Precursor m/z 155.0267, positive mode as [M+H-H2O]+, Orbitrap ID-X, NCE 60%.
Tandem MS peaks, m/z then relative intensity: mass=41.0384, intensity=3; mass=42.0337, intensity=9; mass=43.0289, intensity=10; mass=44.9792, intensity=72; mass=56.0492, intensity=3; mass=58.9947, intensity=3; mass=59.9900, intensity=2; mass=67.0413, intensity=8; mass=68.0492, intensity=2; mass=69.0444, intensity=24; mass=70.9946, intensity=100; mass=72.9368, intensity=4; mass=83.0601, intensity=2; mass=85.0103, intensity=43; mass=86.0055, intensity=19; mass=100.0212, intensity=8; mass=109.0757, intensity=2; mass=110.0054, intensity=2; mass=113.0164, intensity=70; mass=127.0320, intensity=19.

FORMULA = C6H8N2O2S
GROUPS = carboxylic acid; aniline nitrogen; thiazole
SMILES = Nc1nc(CCC(=O)O)cs1
NAME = 3-(2-amino-1,3-thiazol-4-yl)propanoic acid
